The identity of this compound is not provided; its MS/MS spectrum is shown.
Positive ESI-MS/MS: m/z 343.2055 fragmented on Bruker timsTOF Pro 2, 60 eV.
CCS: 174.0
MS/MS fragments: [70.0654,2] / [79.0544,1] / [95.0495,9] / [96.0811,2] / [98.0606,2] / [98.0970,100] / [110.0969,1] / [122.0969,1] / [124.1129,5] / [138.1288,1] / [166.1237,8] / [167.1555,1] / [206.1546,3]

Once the [M+H]+ adduct is accounted for, M = 343.2055 - 1.0073 = 342.1982 Da.
Formula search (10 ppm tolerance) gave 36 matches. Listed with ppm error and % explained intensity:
C15H24F2N6O +0.8 ppm, 100%
C17H30N2O3S +1.5 ppm, 100%
C14H26N6O4 -9.7 ppm, 100%
C17H30N2O3S and C14H26N6O4 tie on the fragments. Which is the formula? C17H30N2O3S (+1.5 ppm, RDBE 4).
Candidate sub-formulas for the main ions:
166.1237 C10H16NO+, loss of C7H15NO2S
124.1129 C8H14N+, loss of C9H17NO3S
98.0970 C6H12N+, loss of C11H19NO3S
95.0495 C6H7O+, loss of C11H24N2O2S
Verdict: CCN1CCCC1C1CCCN1C(=O)C1(S(C)(=O)=O)CCCC1 (formula C17H30N2O3S).
